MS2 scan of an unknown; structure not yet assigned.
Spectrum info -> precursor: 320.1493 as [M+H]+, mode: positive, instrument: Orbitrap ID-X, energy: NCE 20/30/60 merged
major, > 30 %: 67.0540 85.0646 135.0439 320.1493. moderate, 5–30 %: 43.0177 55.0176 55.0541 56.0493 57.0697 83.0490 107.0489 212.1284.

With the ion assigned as [M+H]+, the free molecule has mass 320.1493 - 1.0073 = 319.1420.
Mass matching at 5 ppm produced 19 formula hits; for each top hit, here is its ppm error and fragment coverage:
C17H21NO5 +0.2 ppm, 100%
C10H21N7O3S -2.0 ppm, 100%
C11H22N5O4P +3.4 ppm, 100%
Result: C17H21NO5 (+0.2 ppm, RDBE 8). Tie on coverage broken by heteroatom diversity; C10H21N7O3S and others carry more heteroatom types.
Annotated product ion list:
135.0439 C8H7O2+, loss of C9H15NO3
107.0489 C7H7O+, loss of C10H15NO4
85.0646 C5H9O+, loss of C12H13NO4
83.0490 C5H7O+, loss of C12H15NO4
67.0540 C5H7+, loss of C12H15NO5
57.0697 C4H9+, loss of C13H13NO5; butyl cation
56.0493 C3H6N+, loss of C14H16O5
55.0541 C4H7+, loss of C13H15NO5
43.0177 C2H3O+, loss of C15H19NO4
Substructure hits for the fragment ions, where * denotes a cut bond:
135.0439 *C1COc2ccccc2O1
107.0489 *COc1ccccc1*
85.0646 *CC1CCOC1
83.0490 *CC1CCOC1
It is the C17H21NO5 compound drawn as C1(COC2CN(C(=O)C3COc4ccccc4O3)C2)CCOC1.
